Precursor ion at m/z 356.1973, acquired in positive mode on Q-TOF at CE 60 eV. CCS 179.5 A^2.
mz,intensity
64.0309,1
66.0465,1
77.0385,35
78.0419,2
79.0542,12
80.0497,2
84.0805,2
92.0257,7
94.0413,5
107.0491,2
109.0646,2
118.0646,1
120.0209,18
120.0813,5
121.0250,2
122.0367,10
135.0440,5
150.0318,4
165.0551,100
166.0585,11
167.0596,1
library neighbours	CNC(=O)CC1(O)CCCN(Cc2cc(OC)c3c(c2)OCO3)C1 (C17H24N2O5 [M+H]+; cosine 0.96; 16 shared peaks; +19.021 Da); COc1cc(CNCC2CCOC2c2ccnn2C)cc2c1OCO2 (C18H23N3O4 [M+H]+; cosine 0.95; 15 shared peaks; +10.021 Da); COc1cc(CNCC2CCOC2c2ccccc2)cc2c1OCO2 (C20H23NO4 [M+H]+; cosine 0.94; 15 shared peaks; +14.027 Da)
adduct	[M+H]+
candidate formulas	C20H25N3O3 (+1.2 ppm), C17H26FN3O4 (-2.0 ppm), C18H30NO4P (-3.4 ppm), C16H29F3NO2P (+3.4 ppm); 43 CHNOPSFCl formulas within 10 ppm
formula	C20H25N3O3
fragments	165.0551 C9H9O3+; 79.0542 C6H7+; 77.0385 C6H5+
diagnostic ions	135.0440 = methylenedioxybenzyl or methoxybenzoyl, 77.0385 = phenyl
smiles	COc1cc(CNCC2CCN(C)C2c2cccnc2)cc2c1OCO2
